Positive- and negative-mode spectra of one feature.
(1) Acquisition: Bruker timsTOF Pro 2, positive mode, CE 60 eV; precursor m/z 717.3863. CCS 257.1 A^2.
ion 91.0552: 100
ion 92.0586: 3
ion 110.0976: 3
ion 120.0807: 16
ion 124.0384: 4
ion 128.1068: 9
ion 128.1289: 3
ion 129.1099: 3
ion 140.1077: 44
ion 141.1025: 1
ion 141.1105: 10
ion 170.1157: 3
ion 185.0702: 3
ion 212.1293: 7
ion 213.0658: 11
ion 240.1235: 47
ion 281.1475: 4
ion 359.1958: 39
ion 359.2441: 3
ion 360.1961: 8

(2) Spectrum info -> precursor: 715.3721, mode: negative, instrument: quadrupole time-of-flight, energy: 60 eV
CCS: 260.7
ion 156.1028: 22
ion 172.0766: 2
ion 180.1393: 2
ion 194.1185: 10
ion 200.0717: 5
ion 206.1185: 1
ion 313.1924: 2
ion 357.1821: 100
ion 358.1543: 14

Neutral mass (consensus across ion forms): 358.1895 from 717.3863 as [2M+H]+; 358.1897 from 715.3721 as [2M-H]-
Give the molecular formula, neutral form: C20H26N2O4. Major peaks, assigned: from the [2M-H]- precursor, 357.1821 C20H25N2O4-, 200.0717 C12H10NO2-, 194.1185 C11H16NO2-, 156.1028 C8H14NO2-. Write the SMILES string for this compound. O=C(O)CCC1CCCN(C(=O)C2CC(=O)N(Cc3ccccc3)C2)C1.
